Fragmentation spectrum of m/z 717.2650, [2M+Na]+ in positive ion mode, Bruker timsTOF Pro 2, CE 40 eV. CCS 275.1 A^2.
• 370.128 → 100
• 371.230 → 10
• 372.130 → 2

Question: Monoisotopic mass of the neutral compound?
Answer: 347.1382
Question: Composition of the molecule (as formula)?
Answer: C19H17N5O2
Question: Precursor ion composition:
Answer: C38H34N10NaO4+
Question: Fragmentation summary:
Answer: 370.128 C19H17N5NaO2+
